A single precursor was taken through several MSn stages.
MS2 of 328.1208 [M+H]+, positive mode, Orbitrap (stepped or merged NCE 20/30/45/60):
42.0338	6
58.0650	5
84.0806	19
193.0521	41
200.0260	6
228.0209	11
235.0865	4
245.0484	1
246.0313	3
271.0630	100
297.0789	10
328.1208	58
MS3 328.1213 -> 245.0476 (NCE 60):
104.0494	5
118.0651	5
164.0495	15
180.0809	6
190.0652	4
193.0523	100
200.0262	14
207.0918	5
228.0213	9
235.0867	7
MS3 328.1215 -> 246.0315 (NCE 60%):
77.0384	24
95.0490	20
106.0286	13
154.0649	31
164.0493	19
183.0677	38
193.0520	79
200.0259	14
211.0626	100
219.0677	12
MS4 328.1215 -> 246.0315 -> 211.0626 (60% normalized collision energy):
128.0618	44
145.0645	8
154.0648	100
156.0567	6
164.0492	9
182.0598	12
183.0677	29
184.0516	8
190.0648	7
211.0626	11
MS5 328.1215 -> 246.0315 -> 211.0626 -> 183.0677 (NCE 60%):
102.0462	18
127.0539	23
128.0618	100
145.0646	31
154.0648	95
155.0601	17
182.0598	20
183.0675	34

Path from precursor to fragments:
C18H19ClN3O+ -(C5H9N)-> C13H10ClN2O+
Formula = C18H18ClN3O
Class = Dibenzoxazepines
Smiles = CN1CCN(C2=Nc3ccccc3Oc3ccc(Cl)cc32)CC1
Name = loxapine
